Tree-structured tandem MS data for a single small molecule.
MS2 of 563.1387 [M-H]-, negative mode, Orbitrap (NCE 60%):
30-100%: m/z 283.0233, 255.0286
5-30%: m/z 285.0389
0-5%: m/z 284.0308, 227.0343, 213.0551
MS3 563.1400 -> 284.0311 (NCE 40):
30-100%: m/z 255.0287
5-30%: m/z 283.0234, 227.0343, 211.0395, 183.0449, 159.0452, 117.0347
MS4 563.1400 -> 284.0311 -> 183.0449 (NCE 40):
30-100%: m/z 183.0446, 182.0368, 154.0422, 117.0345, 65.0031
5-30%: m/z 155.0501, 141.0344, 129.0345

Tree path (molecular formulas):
C26H27O14- -(C11H19O8)-> C15H8O6-
Give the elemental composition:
C26H28O14
Q: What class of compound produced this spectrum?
Flavonoid glycosides
Classification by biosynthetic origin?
Shikimates and Phenylpropanoids > Flavonoids > Flavonols
Give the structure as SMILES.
CC1OC(Oc2cc(O)c3c(=O)c(OC4OCC(O)C(O)C4O)c(-c4ccc(O)cc4)oc3c2)C(O)C(O)C1O
Best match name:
Kaenpferol 3-xyloside 7-rhamnoside
Detected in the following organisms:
Vicia faba, Lotus tenuis, Lotus hirsutus, among others
